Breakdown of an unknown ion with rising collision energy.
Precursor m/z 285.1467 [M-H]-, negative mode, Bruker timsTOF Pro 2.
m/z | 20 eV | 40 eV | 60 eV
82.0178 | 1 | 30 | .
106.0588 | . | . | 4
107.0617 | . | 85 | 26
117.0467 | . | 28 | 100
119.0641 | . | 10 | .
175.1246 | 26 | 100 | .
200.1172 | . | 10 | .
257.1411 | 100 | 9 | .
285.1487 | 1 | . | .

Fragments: 175.1246 C11H15N2-, 117.0467 C7H5N2-, 107.0617 C6H7N2-
Formula: C14H18N6O
Smiles: c1(NC(=O)Cn2cnnn2)ccccc1N1CCCCC1
